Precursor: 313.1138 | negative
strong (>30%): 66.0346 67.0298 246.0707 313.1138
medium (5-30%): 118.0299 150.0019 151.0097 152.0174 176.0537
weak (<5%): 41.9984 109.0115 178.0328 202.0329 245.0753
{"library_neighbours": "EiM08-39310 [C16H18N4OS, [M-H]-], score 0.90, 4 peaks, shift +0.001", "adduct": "[M-H]-", "formula": "C16H18N4OS", "fragments": "246.0707 C12H12N3OS-, 176.0537 C10H10NS-, 152.0174 C7H6NOS-, 151.0097 C7H5NOS-, 150.0019 C7H4NOS-, 118.0299 C7H4NO-, 67.0298 C3H3N2-, 66.0346 C4H4N-", "smiles": "O=C(CC(c1ccsc1)n1cccc1)NCCn1cccn1", "instrument": "Orbitrap ID-X, MSn scans merged into one pseudo-MS2", "collision_energy": "stepped or merged NCE 20/30/40/60"}
